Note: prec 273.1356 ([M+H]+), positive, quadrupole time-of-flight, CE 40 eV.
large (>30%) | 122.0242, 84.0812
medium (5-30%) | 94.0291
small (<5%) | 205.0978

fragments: 122.0242 C6H4NO2+; 94.0291 C5H4NO+; 84.0812 C5H10N+
diagnostic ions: 84.0812 = tetrahydropyridinium (piperidine type)
formula: C14H16N4O2
rdbe: 9
smiles: O=C(c1ccc(O)nc1)N1CCCC(n2ccnc2)C1
